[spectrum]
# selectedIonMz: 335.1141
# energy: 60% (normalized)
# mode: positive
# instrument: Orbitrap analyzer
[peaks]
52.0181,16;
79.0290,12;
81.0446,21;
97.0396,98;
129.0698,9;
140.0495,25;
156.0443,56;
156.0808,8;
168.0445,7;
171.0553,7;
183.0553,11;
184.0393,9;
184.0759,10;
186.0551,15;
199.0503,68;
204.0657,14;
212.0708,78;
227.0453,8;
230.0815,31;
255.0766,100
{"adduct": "[M+H]+", "formula": "C18H14N4O3", "smiles": "O1CCOc2cc(-c3cccc(NC(=O)c4cnccn4)n3)ccc21"}
